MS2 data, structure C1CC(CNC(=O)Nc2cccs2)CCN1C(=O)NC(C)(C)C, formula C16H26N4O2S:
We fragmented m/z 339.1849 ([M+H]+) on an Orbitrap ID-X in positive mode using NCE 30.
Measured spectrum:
98.0963|105 C6H12N+
100.0214|292 C4H6NS+
115.1228|129 C6H15N2+
141.1021|789 C7H13N2O+
155.0271|103 C6H7N2OS+
158.1287|28 C7H16N3O+
167.0814|84 C8H11N2O2+
184.1079|84 C8H14N3O2+
240.1165|268 C11H18N3OS+
240.1708|22 C12H22N3O2+
266.0956|1000 C12H16N3O2S+
283.1224|87 C12H19N4O2S+
